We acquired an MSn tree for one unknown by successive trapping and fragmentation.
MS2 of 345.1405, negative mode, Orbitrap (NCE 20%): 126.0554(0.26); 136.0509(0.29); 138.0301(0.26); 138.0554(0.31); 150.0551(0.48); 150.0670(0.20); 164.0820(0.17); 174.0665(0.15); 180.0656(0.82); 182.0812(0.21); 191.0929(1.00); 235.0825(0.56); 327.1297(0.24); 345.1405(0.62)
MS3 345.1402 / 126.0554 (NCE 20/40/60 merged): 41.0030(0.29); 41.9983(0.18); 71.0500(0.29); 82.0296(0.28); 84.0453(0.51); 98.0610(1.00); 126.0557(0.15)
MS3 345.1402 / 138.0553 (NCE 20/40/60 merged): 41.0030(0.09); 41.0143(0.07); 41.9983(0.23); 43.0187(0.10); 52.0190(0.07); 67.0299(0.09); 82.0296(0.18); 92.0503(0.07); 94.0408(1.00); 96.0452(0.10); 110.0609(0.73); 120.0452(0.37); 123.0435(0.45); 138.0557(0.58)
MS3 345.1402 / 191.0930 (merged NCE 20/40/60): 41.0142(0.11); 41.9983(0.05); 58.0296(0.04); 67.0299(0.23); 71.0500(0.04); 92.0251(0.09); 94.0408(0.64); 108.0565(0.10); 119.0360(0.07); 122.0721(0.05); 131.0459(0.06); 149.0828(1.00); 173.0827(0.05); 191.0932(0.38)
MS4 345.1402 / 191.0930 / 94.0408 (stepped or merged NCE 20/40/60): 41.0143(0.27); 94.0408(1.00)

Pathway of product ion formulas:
C13H21N4O7-, minus C7H13N3O5 gives C6H8NO2-
C13H21N4O7-, minus C6H13N3O5 gives C7H8NO2-
C13H21N4O7-, minus C5H6N4O2 gives C8H15O5-
adduct: [M-H]-
formula: C13H22N4O7
class: Carboxylic acids and derivatives / Carboxylic acid derivatives
smiles: C(C)(=O)NC1C(N=C(N)N)C=C(C(=O)O)OC1C(OC)C(O)CO
name: Laninamivir
